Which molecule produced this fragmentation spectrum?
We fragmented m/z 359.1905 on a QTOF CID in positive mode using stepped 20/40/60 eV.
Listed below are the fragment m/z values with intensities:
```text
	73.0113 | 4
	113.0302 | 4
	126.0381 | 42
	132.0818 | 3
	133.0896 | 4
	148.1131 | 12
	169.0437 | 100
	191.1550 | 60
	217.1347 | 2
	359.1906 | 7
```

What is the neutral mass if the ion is [M+H]+? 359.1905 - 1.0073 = 358.1832 Da.
formula_candidates=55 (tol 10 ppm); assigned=C19H26N4OS; error=+1.4 ppm; rdbe=9
Key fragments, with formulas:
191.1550 C12H19N2+, loss of C7H8N2OS
169.0437 C7H9N2OS+, loss of C12H18N2
148.1131 C10H14N+, loss of C9H13N3OS
133.0896 C9H11N+, loss of C10H16N3OS
126.0381 C6H8NS+, loss of C13H19N3O
113.0302 C5H7NS+, loss of C14H20N3O
The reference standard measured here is 4-(2,5-dimethylphenyl)-N-[2-(5-methyl-1,3-thiazol-2-yl)ethyl]piperazine-1-carboxamide, C19H26N4OS, c1(C)cnc(CCNC(=O)N2CCN(c3cc(C)ccc3C)CC2)s1.
